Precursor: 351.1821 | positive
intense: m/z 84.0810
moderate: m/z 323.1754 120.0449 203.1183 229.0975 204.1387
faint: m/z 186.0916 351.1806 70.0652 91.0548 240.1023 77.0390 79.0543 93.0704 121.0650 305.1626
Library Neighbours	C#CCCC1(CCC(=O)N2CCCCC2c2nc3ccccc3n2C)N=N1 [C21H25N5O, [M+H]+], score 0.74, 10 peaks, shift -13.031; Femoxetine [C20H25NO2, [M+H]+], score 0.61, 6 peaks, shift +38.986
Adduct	[M+H]+
Candidate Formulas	C12H24ClFN8O (+0.7 ppm), C20H22N4O2 (+1.6 ppm), C25H22N2 (-9.9 ppm); 48 CHNOPSFCl formulas within 10 ppm
Formula	C20H22N4O2
Smiles	C#CCCC1(CCC(=O)N2CCCCC2c2nc3ccccc3o2)N=N1
Instrument	Bruker timsTOF Pro 2
Collision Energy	20 eV
Ccs	178.7
